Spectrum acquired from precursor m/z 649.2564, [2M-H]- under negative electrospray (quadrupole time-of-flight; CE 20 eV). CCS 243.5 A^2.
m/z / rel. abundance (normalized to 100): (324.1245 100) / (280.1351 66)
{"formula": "C19H19NO4", "rdbe": "11", "smiles": "CC1(C)COc2c(C(=O)Nc3cccc(CC(=O)O)c3)cccc21"}
